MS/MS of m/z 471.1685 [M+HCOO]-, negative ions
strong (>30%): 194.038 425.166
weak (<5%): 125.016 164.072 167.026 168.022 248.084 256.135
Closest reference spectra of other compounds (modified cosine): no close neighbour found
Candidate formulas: C24H27ClN2O3 (-1.7 ppm), C16H24FN8O3P (+2.3 ppm), C13H29ClF2N4O7 (+2.4 ppm), C20H33Cl2FO4 (-8.7 ppm), C12H27N8O7P (-8.8 ppm); 174 CHNOPSFCl formulas within 10 ppm
Anyone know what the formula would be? C24H27ClN2O3
Determine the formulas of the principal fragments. 425.166 C24H26ClN2O3-, 194.038 C10H9ClNO-, 168.022 C8H7ClNO-, 167.026 C9H8ClO-, 125.016 C7H6Cl-
Deduced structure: COCc1ccc(C(=O)N2CCC3(CC(NC(=O)c4ccc(C)c(Cl)c4)C3)C2)cc1
MS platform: Bruker timsTOF Pro 2
Energy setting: 40 eV
CCS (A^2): 219.7
